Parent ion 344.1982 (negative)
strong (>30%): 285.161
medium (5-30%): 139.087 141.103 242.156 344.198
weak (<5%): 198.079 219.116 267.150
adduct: [M-H]-
formula: C19H27N3O3
precursor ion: C19H26N3O3-
smiles: CC(=O)NC(CC(=O)N(CC(N)=O)C1CCCC1)c1ccc(C)cc1
instrument: Bruker timsTOF Pro 2
collision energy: 20 eV
ccs: 197.2
